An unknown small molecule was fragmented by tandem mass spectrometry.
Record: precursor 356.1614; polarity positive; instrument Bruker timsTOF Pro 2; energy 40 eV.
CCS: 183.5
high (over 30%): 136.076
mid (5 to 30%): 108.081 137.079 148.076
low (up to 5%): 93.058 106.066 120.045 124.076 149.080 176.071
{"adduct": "[M+H]+", "precursor_ion": "C19H22N3O4+", "fragments": "148.076 C9H10NO+, 136.076 C8H10NO+, 108.081 C7H10N+", "formula": "C19H21N3O4", "groups": "amide, lactam, benzene ring, pyridine", "smiles": "Cc1cc(C)c(CNC(=O)CN2C(=O)C(C)Oc3ccccc32)c(=O)[nH]1"}
